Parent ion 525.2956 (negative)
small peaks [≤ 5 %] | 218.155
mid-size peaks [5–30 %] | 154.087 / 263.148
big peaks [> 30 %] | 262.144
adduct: [2M-H]-
formula: C15H21NO3
smiles: O=C(O)C1CC12CCN(C(=O)CC1C=CCC1)CC2
name: 6-[2-(cyclopent-2-en-1-yl)acetyl]-6-azaspiro[2.5]octane-1-carboxylic acid
instrument: Bruker timsTOF Pro 2
collision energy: 40 eV
ccs: 233.2
